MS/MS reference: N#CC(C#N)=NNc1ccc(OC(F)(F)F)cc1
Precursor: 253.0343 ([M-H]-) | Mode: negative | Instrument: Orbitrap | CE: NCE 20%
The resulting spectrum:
m/z: 253.0331; 226.0225; 201.0274; 167.0359
Relative intensity: 100; 3; 32; 2
